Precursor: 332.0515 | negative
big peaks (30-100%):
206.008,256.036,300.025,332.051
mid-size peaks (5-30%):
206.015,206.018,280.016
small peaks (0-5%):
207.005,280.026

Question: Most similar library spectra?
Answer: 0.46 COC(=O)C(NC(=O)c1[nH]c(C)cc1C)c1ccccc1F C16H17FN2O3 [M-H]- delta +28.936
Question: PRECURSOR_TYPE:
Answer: [M-H]-
Question: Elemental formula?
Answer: C15H12FN3O3S
Question: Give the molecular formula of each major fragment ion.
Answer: 300.025 C14H7FN3O2S-, 256.036 C13H7FN3S-, 206.008 C10H5FNOS-
Question: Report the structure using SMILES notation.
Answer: COC(=O)c1sc2cccc(F)c2c1CNC(=O)c1cnc[nH]1
Question: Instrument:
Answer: Bruker timsTOF Pro 2
Question: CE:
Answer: 20 eV
Question: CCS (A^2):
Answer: 171.3
